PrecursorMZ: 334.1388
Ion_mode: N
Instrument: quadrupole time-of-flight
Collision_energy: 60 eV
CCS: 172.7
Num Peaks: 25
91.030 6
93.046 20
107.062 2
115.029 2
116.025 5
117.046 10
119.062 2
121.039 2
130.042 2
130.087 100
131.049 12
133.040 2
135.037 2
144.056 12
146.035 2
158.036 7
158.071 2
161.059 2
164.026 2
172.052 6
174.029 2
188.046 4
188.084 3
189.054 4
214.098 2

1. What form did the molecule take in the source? [M-H]-
2. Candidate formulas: C14H20F3N3O3 (+1.2 ppm), C12H22F5N3S (+1.8 ppm), C19H23ClFNO (+2.6 ppm), C9H24ClF2N7S (-2.9 ppm), C11H21N5O7 (+5.9 ppm); 44 CHNOPSFCl formulas within 10 ppm
3. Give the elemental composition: C14H20F3N3O3
4. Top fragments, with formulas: 189.054 C9H8F3O-; 188.046 C9H6N3O2-; 130.087 C6H12NO2-; 117.046 C7H5N2-; 93.046 C5H5N2-; 91.030 C5H3N2-
5. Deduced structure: CC(C)CC(NC(=O)CC(c1nccn1C)C(F)(F)F)C(=O)O
